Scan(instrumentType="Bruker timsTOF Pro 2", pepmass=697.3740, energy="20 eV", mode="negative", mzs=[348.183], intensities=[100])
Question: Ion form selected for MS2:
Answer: [2M-H]-
Question: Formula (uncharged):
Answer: C20H23N5O
Question: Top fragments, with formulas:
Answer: 348.183 C20H22N5O-
